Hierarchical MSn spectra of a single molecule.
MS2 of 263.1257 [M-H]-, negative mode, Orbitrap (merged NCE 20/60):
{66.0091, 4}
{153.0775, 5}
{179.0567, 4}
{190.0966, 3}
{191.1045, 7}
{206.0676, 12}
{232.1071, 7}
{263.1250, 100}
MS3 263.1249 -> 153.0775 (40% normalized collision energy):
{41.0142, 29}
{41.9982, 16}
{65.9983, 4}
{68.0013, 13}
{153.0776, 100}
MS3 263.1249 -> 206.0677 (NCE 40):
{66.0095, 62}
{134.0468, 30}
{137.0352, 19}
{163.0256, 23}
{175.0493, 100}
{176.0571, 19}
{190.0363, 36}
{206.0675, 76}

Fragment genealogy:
C11H15N6O2- -(C5H6N2O)-> C6H9N4O-
C11H15N6O2- -(C3H7N)-> C8H8N5O2-
1. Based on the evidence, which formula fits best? C11H16N6O2
2. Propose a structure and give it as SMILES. COCc1cc(=O)n2[nH]c(N3CCNCC3)nc2n1
